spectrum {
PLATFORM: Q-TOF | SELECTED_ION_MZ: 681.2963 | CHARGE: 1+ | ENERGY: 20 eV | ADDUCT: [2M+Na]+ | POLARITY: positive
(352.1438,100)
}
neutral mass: 329.1540
formula: C18H20FN3O2
